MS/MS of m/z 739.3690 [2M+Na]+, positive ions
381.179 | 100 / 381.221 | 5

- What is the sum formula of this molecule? C20H26N2O4
- MS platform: Bruker timsTOF Pro 2
- Which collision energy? 20 eV
- CCS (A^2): 265.1
